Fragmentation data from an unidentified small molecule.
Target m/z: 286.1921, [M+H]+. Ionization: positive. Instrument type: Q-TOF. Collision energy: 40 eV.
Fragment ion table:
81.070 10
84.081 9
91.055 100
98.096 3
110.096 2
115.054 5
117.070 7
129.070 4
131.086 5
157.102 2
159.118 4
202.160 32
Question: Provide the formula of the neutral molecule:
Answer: C17H23N3O
Question: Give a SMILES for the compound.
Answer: Cc1nnc(CN(C)C2CCCC2Cc2ccccc2)o1
Question: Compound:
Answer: 2-benzyl-N-methyl-N-[(5-methyl-1,3,4-oxadiazol-2-yl)methyl]cyclopentan-1-amine
